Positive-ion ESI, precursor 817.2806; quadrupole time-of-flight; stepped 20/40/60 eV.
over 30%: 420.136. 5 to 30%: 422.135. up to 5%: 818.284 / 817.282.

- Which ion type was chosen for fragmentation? [2M+Na]+
- Neutral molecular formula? C21H23N3O3S
